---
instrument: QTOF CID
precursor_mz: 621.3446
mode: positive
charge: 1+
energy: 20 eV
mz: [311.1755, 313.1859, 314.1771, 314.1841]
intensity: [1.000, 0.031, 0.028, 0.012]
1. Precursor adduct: [2M+H]+
2. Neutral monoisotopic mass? 310.1681
3. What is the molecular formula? C19H22N2O2
4. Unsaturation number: 10
